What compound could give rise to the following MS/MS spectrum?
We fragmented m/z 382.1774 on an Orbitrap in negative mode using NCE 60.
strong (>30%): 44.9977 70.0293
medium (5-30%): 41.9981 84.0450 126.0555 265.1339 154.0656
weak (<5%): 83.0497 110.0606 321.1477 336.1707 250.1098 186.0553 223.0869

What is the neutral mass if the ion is [M+HCOO]-? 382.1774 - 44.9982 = 337.1792 Da.
Of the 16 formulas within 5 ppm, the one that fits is C20H23N3O2 (+0.5 ppm, RDBE 11).
Fragment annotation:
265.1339 C17H17N2O-, loss of C4H7NO3
126.0555 C6H8NO2-, loss of C15H16N2O2
84.0450 C4H6NO-, loss of C17H18N2O3
70.0293 C3H4NO-, loss of C18H20N2O3
41.9981 CNO-, loss of C20H24N2O3; cyanate
Substructures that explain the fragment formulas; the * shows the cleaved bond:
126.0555 *C(=O)C1(*)CCC(=O)NC1
84.0450 *CCC(=O)NC*
Identified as CC(NC(=O)C1(C)CCC(=O)NC1)c1ccc(-c2cccnc2)cc1 (molecular formula C20H23N3O2).
